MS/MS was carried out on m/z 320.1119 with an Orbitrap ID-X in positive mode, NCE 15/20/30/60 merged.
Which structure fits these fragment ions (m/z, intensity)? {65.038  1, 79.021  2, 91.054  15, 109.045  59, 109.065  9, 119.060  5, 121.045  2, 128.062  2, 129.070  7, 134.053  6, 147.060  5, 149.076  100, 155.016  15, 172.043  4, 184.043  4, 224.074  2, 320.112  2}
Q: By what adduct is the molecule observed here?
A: [M+H]+
Q: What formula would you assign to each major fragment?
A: 149.076 C10H10F+; 109.045 C7H6F+; 91.054 C7H7+
Q: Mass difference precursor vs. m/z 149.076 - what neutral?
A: C7H9NO2S
Q: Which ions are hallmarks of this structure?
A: 109.045 = fluorobenzyl; 91.054 = benzyl/tropylium
Q: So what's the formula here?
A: C17H18FNO2S
Q: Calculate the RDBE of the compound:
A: 9
Q: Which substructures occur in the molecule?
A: sulfonamide; benzene ring; pyrrolidine; aryl fluoride
Q: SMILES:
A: Cc1ccc(S(=O)(=O)N2CCCC2c2ccc(F)cc2)cc1
Q: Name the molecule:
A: Ro 67-7476
